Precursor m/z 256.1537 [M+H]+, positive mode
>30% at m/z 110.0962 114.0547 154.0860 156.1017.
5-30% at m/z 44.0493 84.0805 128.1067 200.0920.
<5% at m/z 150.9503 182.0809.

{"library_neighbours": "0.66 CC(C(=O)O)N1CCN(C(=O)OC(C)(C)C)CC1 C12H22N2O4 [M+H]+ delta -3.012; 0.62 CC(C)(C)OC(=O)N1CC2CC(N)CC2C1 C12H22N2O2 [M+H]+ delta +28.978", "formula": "C13H21NO4", "fragments": "156.1017 C8H14NO2+, 154.0860 C8H12NO2+, 128.1067 C7H14NO+, 114.0547 C5H8NO2+, 110.0962 C7H12N+", "smiles": "C(=O)(OC(C)(C)C)N1CCCC1(CC=C)C(=O)O", "instrument": "Orbitrap ID-X", "collision_energy": "30% (normalized)"}
